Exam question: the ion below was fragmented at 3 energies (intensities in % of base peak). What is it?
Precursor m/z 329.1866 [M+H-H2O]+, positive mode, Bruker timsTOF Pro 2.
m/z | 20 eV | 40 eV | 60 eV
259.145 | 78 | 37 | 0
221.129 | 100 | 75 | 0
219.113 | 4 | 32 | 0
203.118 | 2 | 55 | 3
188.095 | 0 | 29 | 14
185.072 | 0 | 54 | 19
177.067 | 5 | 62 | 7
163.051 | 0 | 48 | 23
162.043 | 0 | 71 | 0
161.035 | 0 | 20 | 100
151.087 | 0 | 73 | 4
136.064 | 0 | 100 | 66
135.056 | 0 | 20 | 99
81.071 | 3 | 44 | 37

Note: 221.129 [C12H17N2O2+] is the top peak at low CE, replaced by 161.035 [C8H5N2O2+] once the energy is high.
FRAGMENTS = 259.145 C15H19N2O2+, 221.129 C12H17N2O2+, 219.113 C12H15N2O2+, 203.118 C12H15N2O+, 188.095 C11H12N2O+, 185.072 C11H9N2O+, 177.067 C9H9N2O2+, 163.051 C8H7N2O2+
FORMULA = C19H26N2O4
SMILES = CN1C(=O)C(C)(C)COc2ccc(NC(=O)CC3(O)CCCC3)cc21
